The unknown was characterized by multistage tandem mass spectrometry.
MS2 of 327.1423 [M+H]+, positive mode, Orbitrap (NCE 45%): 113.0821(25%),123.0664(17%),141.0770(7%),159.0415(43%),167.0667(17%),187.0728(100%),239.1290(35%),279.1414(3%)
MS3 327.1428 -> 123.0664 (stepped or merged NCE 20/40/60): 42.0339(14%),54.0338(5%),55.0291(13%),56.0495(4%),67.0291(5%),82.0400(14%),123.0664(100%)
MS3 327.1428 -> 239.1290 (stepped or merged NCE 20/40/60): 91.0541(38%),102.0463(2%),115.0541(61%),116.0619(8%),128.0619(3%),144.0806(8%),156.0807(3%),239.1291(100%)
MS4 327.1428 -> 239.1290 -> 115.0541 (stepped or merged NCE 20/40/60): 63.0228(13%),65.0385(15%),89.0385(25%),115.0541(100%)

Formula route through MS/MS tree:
C15H18F3N4O+ -(C10H11F3O)-> C5H7N4+
C15H18F3N4O+ -(CH3F3O)-> C14H15N4+ -(C5H8N4)-> C9H7+
What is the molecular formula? C15H17F3N4O. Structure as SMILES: c1cc(C(F)(F)F)cc(C(C)(C)C(=O)Nc2nc(C)n(C)n2)c1.
